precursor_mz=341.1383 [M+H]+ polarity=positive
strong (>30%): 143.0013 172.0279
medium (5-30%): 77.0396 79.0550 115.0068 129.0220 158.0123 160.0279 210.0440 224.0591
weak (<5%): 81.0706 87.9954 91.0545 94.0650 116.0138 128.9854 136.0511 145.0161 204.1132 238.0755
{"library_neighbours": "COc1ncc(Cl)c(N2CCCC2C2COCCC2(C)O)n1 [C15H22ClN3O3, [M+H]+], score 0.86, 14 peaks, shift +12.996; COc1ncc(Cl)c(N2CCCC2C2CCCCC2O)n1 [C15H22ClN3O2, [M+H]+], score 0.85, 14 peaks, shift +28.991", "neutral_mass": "340.1302", "candidate_formulas": "C15H21ClN4O3 (+2.4 ppm), C14H21N4O4P (+2.9 ppm), C14H25ClO7 (+6.3 ppm); 64 CHNOPSFCl formulas within 10 ppm", "formula": "C15H21ClN4O3", "fragments": "224.0591 C10H11ClN3O+; 172.0279 C6H7ClN3O+; 160.0279 C5H7ClN3O+; 143.0013 C5H4ClN2O+; 79.0550 C6H7+", "smiles": "C1OCCC2(C(=O)NCC)CN(c3nc(OC)ncc3Cl)CC12", "instrument": "Bruker timsTOF Pro 2", "collision_energy": "60 eV", "ccs": "179.4"}
